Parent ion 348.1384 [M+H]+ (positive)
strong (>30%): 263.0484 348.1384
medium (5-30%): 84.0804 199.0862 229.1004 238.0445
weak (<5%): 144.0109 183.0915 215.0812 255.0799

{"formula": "C17H21N3O3S", "precursor_ion": "C17H22N3O3S+", "groups": "amide, sulfonamide, benzene ring, piperidine", "smiles": "Cn1cc(S(=O)(=O)N2CCCCC2)cc1C(=O)Nc1ccccc1", "name": "1-METHYL-N-PHENYL-4-(PIPERIDINE-1-SULFONYL)-1H-PYRROLE-2-CARBOXAMIDE", "instrument": "Orbitrap ID-X", "collision_energy": "NCE 20%"}
